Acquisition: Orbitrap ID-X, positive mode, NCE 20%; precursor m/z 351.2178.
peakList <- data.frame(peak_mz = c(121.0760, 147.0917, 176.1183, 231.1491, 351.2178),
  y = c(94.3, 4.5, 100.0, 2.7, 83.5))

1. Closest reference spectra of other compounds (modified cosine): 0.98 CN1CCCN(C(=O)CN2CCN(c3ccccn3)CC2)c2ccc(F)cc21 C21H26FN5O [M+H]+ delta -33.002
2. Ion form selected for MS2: [M+H]+
3. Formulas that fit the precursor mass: C21H26N4O (-0.4 ppm), C11H24F2N10O (+0.7 ppm), C13H28ClFN8 (-1.2 ppm), C16H26F4N4 (+3.3 ppm), C14H23FN10 (+4.0 ppm); 13 CHNOPSFCl formulas within 5 ppm
4. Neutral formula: C21H26N4O
5. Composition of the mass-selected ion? C21H27N4O+
6. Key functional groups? amide; tertiary amine; benzene ring; pyridine; piperazine
7. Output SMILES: O=C(CN1CCN(c2ccccn2)CC1)N1CC(Cc2ccccc2)C1
